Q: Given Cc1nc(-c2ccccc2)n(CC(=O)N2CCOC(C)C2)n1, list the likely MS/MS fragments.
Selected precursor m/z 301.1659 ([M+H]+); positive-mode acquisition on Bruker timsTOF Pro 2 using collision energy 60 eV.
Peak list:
# large (over 30%)
84.0819 [C5H10N+], 104.0506 [C7H6N+], 114.0922 [C6H12NO+]
# medium (5 to 30%)
70.0665 [C4H8N+], 77.0401 [C6H5+], 80.0505 [C5H6N+], 81.0578 [C5H7N+], 82.0660 [C5H8N+], 86.0976 [C5H12N+], 96.0818 [C6H10N+], 99.0688, 172.0875 [C10H10N3+]
# small (up to 5%)
71.0739 [C4H9N+], 72.0826 [C4H10N+], 84.0455 [C4H6NO+], 86.0609 [C4H8NO+], 98.0613 [C5H8NO+], 131.0609, 159.0792, 160.0877 [C9H10N3+]
Collision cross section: 177.1
